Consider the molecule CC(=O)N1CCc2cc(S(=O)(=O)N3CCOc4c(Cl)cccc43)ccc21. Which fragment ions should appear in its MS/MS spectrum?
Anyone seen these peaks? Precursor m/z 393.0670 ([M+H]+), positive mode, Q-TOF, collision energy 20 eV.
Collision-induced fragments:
major, >30%: 168.022; 224.038; 393.068 | moderate, 5-30%: 140.027; 160.076; 161.084; 162.092; 208.043; 226.054 | minor, <5%: 119.074; 133.053; 134.060; 176.071
Ion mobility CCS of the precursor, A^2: 188.6
